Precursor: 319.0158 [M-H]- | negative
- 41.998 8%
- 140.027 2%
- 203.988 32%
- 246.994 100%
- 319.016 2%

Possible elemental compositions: C13H10ClN4O2P (+0.3 ppm), C13H4N8OS (+0.6 ppm), C11H13ClN2O5S (-0.9 ppm), C11H19Cl2FOS2 (-2.4 ppm); 52 CHNOPSFCl formulas within 5 ppm. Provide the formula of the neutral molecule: C11H13ClN2O5S. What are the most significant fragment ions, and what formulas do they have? 246.994 C8H8ClN2O3S-; 203.988 C7H7ClNO2S-; 41.998 CNO-. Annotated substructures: carboxylic acid; amide; sulfonamide; benzene ring; aryl chloride. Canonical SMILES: S(=O)(=O)(c1cc(Cl)cc(C(N)=O)c1)N(C)CCC(=O)O. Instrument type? Orbitrap ID-X. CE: NCE 30%.
